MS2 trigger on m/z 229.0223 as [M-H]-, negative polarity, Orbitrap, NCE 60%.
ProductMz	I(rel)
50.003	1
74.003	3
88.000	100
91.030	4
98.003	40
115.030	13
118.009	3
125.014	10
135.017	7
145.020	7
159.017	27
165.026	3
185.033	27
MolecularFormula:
C9H5F3N2O2
Identity:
2-(trifluoromethyl)imidazo[1,2-a]pyridine-7-carboxylic acid
Proposed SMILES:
O=C(O)c1ccn2cc(C(F)(F)F)nc2c1
